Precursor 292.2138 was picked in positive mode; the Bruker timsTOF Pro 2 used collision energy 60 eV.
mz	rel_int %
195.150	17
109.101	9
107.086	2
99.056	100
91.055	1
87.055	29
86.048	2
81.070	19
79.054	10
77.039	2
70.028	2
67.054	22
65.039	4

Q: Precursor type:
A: [M+H]+
Q: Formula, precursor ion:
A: C15H26N5O+
Q: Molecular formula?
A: C15H25N5O
Q: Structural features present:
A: urea, pyrrolidine
Q: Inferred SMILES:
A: CCc1nncn1CCNC(=O)N1CCC2CCCCC21
